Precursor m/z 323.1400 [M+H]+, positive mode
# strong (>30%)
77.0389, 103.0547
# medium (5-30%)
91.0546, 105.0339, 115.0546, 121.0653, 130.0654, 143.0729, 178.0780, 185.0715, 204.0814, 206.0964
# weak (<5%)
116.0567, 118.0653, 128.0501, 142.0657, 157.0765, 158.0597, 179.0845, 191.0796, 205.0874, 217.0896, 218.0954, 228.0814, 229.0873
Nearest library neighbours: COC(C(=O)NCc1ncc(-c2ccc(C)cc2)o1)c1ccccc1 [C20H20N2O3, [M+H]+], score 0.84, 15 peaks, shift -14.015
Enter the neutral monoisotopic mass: 322.1317
Determine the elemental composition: C19H18N2O3
Annotated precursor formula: C19H19N2O3+
Structure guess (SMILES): c1ccccc1-c1cnc(CNC(=O)C(OC)c2ccccc2)o1
Instrument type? Bruker timsTOF Pro 2
Which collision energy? 60 eV
Collision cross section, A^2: 181.1
